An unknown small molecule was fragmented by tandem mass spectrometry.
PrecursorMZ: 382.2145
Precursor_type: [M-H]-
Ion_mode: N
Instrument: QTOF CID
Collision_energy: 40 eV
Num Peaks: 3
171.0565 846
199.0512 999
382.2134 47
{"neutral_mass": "383.2209", "precursor_ion": "C22H28N3O3-", "formula": "C22H29N3O3", "rdbe": "10", "groups": "amide, benzene ring, piperidine, pyrimidine", "smiles": "O=C(CCc1nc2ccccc2c(=O)[nH]1)N1CCC(OC2CCCCC2)CC1"}
